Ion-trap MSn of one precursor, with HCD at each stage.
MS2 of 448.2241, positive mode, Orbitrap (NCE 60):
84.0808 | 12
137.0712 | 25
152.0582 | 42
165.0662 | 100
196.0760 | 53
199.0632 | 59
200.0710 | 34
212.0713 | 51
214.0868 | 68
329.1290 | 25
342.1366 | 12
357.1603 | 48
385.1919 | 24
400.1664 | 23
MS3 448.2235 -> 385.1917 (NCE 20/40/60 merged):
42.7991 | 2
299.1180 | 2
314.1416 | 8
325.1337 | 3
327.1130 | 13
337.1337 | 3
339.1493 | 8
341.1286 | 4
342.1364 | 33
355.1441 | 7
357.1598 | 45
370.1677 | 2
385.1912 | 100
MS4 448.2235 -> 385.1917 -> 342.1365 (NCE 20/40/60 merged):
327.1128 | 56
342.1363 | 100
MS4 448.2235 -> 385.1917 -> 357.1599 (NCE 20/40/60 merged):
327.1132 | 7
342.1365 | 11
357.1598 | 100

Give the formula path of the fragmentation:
C26H30N3O4+ -(CH5NO2)-> C25H25N2O2+ -(C3H7)-> C22H18N2O2+
C26H30N3O4+ -(CH5NO2)-> C25H25N2O2+ -(C2H4)-> C23H21N2O2+
1. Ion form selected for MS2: [M+H]+
2. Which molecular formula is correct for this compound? C26H29N3O4
3. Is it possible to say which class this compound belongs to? Organoheterocyclic compounds > Benzopyrans > 1-benzopyrans
4. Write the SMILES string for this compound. CC1(C)C=Cc2c(ccc3c2N=C2C3(O)CC34NC(=O)C5(CCCN5C3=O)CC4C2(C)C)O1
5. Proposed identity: Taichunamide H
6. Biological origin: Aspergillus versicolor
